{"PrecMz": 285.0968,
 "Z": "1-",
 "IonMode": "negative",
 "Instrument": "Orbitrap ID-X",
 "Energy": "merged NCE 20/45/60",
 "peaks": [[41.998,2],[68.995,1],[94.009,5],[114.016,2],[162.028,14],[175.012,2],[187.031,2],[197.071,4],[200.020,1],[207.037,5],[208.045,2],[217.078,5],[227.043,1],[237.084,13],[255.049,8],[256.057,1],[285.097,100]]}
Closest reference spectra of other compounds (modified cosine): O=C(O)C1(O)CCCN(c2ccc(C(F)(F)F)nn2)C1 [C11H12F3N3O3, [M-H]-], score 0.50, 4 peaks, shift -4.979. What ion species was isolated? [M-H]-. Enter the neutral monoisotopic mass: 286.1041. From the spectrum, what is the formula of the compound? C12H13F3N4O. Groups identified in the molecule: lactam, trifluoromethyl. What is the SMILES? CCC(C)C1=NN(c2ccc(C(F)(F)F)nn2)C(=O)C1.
